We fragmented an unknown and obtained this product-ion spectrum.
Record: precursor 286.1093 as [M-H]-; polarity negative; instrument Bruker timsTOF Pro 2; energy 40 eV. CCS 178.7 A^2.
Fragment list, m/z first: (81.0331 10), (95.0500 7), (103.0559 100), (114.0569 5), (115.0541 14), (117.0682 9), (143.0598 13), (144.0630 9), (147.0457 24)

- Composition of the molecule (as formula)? C16H17NO4
- Top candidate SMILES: O=C(CC1OC(=O)c2ccccc21)NC1COC2(CC2)C1
